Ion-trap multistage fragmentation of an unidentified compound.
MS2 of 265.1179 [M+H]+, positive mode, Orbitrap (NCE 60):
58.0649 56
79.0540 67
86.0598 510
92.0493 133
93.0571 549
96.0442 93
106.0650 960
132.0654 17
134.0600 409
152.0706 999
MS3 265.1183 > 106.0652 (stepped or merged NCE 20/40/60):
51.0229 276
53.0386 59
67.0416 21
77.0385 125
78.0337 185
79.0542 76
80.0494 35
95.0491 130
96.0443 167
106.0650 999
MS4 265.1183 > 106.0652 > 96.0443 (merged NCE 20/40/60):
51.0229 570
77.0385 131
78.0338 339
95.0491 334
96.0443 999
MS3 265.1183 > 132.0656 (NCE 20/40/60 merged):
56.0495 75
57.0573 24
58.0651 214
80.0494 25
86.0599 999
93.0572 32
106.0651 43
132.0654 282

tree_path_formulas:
C13H17N2O4+ -(C6H9NO4)-> C7H8N+
C13H17N2O4+ -(C8H7NO)-> C5H10NO3+
Molecular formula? C13H16N2O4
Elucidated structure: O=C(O)C1COCCN1C(=O)CCc1cccnc1
